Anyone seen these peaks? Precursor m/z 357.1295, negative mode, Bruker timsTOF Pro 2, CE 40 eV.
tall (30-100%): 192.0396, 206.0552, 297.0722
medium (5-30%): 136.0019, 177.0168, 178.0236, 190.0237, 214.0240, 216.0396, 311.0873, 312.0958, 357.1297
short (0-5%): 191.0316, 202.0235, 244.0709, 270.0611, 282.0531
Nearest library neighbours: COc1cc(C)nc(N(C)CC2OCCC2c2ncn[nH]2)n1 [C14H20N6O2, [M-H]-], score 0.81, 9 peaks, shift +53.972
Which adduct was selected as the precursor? [M-H]-
Possible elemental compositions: C16H20F6O2 (+0.1 ppm), C14H17F3N6O2 (+0.7 ppm), C14H29Cl2N2O2P (+6.7 ppm); 90 CHNOPSFCl formulas within 10 ppm
Elemental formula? C14H17F3N6O2
Note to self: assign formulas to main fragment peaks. 311.0873 C12H10F3N6O-, 297.0722 C11H8F3N6O-, 216.0396 C8H5F3N3O-, 206.0552 C7H7F3N3O-, 192.0396 C6H5F3N3O-
Note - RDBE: 8
Groups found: methoxy; pyrimidine; trifluoromethyl
Suggested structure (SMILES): COc1cc(C(F)(F)F)nc(N(C)CC2OCCC2c2ncn[nH]2)n1
